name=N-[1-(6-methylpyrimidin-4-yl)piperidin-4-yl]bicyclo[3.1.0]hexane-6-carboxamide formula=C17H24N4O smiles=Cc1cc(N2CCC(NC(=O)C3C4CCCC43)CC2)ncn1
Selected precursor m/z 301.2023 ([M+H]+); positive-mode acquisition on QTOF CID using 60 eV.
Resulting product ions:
79.0545 / 190 [C6H7+]; 81.0701 / 218 [C6H9+]; 94.0529 / 103 [C5H6N2+]; 95.0606 / 108 [C5H7N2+]; 109.0661 / 231 [C7H9O+]; 122.0720 / 999 [C6H8N3+]; 136.0879 / 87 [C7H10N3+]; 176.1190 / 132 [C10H14N3+]
Collision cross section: 183.2
